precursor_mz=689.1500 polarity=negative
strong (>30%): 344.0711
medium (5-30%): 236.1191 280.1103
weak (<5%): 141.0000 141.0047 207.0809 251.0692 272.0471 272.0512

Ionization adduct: [2M-H]-
From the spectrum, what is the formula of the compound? C16H15N3O4S
Which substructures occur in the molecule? carboxylic acid, aniline nitrogen, sulfonamide, benzene ring, pyrazole
What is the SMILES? CCn1cc2ccc(NS(=O)(=O)c3ccc(C(=O)O)cc3)cc2n1
Give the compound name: 4-[(2-ethyl-2H-indazol-6-yl)sulfamoyl]benzoic acid
Which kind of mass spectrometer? Bruker timsTOF Pro 2
Collision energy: 20/40/60 eV combined
CCS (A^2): 241.5
